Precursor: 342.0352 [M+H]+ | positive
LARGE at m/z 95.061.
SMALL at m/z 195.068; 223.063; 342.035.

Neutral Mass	341.0276
Formula	C15H12BrN5
Fragments	95.061 C5H7N2+
Groups	nitrile; benzene ring; pyridine; pyrazole; aryl bromide
Name	8-bromo-4-{[(1-methyl-1H-pyrazol-4-yl)methyl]amino}quinoline-3-carbonitrile
Smiles	Cn1cc(CNc2c(C#N)cnc3c(Br)cccc23)cn1
Instrument	Bruker timsTOF Pro 2
Collision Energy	20 eV
Ccs	173.4
